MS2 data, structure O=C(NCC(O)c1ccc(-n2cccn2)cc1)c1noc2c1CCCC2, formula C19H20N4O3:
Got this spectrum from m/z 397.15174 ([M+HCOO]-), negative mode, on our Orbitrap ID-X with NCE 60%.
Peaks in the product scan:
m/z (Th) | norm. int. (%) | Ion
:-: | :-: | :-:
41.99795 | 6 | CNO-
44.99757 | 64 | 
66.03416 | 33 | 
120.04459 | 2 | 
122.06011 | 100 | 
